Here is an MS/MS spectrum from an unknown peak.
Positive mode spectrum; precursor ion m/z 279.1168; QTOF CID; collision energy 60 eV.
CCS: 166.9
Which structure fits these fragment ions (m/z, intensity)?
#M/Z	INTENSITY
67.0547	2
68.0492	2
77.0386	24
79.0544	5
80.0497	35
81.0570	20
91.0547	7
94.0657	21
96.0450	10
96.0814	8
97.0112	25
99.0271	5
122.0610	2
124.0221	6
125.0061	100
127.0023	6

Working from [M+H]+: M = 279.1168 - 1.0073 = 278.1095 Da.
formula_candidates=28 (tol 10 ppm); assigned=C14H18N2O2S; error=+2.2 ppm; rdbe=7
Fragment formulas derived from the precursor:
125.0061 C6H5OS+, loss of C8H14N2O
97.0112 C5H5S+, loss of C9H14N2O2
96.0814 C6H10N+, loss of C8H9NO2S
96.0450 C5H6NO+, loss of C9H13NOS
94.0657 C6H8N+, loss of C8H11NO2S
81.0570 C5H7N+, loss of C9H12NO2S
80.0497 C5H6N+, loss of C9H13NO2S
Hence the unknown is CCC(NC(=O)c1ccc(C)s1)c1c(C)noc1C, corresponding to C14H18N2O2S.
